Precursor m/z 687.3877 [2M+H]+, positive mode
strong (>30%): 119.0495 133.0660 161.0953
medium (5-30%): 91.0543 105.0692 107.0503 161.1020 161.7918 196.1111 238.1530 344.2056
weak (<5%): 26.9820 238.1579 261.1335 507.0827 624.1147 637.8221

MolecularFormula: C19H25N3O3. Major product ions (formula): 161.0953 C11H13O+, 133.0660 C9H9O+, 119.0495 C8H7O+. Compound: {[2-(cyclopropylmethoxy)phenyl]methyl}({[(2R,5S)-5-(3-methyl-1,2,4-oxadiazol-5-yl)oxolan-2-yl]methyl})amine. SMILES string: n1oc(C2CCC(CNCc3ccccc3OCC3CC3)O2)nc1C. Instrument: Bruker timsTOF Pro 2. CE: 60 eV. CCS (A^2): 248.5.
